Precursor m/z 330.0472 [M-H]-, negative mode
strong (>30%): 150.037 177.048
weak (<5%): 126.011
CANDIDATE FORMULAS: C16H14ClN3OS (-0.4 ppm), C8H16Cl2FN7S (-1.3 ppm), C14H16ClFNO3P (+1.3 ppm), C11H17ClF2NO4P (-2.1 ppm); 38 CHNOPSFCl formulas within 5 ppm
FORMULA: C16H14ClN3OS
GROUPS: nitrile, urea, benzene ring, thiophene, aryl chloride
SMILES: N#Cc1c(NC(=O)Nc2cccc(Cl)c2)sc2c1CCCC2
INSTRUMENT: Orbitrap ID-X
COLLISION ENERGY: 30% (normalized)
